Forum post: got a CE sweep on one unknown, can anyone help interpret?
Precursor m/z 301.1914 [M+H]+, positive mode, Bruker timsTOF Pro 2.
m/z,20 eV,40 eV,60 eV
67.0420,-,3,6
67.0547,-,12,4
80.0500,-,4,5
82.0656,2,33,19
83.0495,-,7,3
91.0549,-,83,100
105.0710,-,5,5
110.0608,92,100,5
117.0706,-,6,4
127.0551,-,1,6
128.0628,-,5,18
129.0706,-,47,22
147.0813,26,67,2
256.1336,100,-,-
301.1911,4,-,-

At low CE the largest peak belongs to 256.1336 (C16H18NO2+); by high CE, 91.0549 (C7H7+) is largest.
Label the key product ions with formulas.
256.1336 C16H18NO2+, 147.0813 C10H11O+, 129.0706 C10H9+, 128.0628 C10H8+, 110.0608 C6H8NO+, 91.0549 C7H7+, 82.0656 C5H8N+, 67.0547 C5H7+
Empirical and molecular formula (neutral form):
C18H24N2O2
What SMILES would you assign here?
CN(C)C(CNC(=O)CCCc1ccccc1)c1ccco1
